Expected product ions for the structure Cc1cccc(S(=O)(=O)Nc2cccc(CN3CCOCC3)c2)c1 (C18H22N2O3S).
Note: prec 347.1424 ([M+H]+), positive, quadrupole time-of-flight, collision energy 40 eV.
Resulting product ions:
  181.089=100
  196.112=26
  180.082=22
  179.086=19
  122.060=17
  260.074=16 C14H14NO2S+
  169.101=14
  194.097=11
Ion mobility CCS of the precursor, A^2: 183.1
